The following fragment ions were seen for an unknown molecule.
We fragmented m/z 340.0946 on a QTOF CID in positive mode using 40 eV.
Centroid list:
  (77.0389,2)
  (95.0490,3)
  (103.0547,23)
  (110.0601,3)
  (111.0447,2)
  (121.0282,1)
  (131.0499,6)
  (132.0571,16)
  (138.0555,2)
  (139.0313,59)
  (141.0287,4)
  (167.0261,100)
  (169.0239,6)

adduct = [M+H]+
formula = C16H18ClNO5
smiles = O=C(NC1CCOc2c(Cl)cccc21)C1=CC(O)C(O)C(O)C1
